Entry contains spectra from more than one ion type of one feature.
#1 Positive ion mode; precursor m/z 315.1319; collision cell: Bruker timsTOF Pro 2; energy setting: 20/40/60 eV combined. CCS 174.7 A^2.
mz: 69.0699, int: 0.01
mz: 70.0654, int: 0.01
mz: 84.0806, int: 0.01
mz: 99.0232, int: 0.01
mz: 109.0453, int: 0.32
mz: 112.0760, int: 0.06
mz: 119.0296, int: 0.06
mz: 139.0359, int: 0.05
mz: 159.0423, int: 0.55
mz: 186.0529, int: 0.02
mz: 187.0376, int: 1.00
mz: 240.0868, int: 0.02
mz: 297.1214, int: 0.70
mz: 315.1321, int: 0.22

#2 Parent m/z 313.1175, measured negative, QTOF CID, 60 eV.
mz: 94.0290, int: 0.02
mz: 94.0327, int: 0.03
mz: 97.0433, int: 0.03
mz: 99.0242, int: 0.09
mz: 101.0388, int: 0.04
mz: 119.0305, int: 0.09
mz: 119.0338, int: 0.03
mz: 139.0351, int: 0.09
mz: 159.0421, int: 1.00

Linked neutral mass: 314.1246 from 315.1319 as [M+H]+, 314.1248 from 313.1175 as [M-H]-
- Composition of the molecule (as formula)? C15H17F3N2O2
- Write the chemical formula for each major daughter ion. from the [M-H]- precursor, 159.0421 C8H6F3-, 139.0351 C8H5F2-, 119.0305 C8H4F-, 101.0388 C8H5-, 99.0242 C8H3-
- Proposed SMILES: Cc1ccc(C(=O)NCC2CCCC(=O)N2)cc1C(F)(F)F
